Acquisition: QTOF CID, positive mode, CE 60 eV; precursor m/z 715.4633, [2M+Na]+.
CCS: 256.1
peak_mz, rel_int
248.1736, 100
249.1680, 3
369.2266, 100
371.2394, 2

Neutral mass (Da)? 346.2369
What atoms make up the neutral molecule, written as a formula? C19H30N4O2
Enter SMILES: C1CN(CCNC(=O)C2CCCC2)CCN1C(=O)c1[nH]c(C)cc1C
Compound: N-{2-[4-(3,5-dimethyl-1H-pyrrole-2-carbonyl)piperazin-1-yl]ethyl}cyclopentanecarboxamide
